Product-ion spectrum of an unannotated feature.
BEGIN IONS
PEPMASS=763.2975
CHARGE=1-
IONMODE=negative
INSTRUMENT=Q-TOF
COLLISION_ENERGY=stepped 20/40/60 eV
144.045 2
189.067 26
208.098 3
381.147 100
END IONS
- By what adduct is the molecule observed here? [2M-H]-
- Based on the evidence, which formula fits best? C21H22N2O5
- Name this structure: 3-(3-methoxyphenyl)-3-[2-(1-oxo-2,3-dihydro-1H-isoindol-2-yl)acetamido]butanoic acid
- Structural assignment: COc1cccc(C(C)(CC(=O)O)NC(=O)CN2Cc3ccccc3C2=O)c1
